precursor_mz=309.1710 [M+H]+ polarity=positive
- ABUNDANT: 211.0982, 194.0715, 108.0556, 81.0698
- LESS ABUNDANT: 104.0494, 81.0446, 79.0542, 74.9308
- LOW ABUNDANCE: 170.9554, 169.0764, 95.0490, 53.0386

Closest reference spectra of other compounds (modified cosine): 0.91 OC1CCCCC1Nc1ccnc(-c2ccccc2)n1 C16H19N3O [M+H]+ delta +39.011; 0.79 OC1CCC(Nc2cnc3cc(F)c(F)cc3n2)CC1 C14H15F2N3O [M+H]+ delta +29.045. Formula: C18H20N4O. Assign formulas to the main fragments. 211.0982 C12H11N4+; 194.0715 C12H8N3+; 95.0490 C6H7O+; 81.0698 C6H9+; 79.0542 C6H7+. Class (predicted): Pyrrolopyrimidines / Pyrrolo2,3-dpyrimidines. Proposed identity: Derenofylline. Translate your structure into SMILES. OC1CCC(Nc2nc(-c3ccccc3)nc3[nH]ccc23)CC1. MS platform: Orbitrap ID-X. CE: 60% (normalized).
